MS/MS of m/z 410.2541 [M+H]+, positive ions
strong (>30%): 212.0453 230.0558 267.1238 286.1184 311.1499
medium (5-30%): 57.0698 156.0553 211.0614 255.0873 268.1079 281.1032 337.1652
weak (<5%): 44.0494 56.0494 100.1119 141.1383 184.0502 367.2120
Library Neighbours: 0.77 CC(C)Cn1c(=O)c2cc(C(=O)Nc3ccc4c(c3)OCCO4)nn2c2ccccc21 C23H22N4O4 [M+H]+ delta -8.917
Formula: C23H31N5O2
Rdbe: 11
Name: 5-(2-METHYLPROPYL)-2-[4-(2-METHYLPROPYL)PIPERAZINE-1-CARBONYL]-4H,5H-PYRAZOLO[1,5-A]QUINOXALIN-4-ONE
Smiles: CC(C)CN1CCN(C(=O)c2cc3c(=O)n(CC(C)C)c4ccccc4n3n2)CC1
Instrument: Orbitrap ID-X
Collision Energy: NCE 60
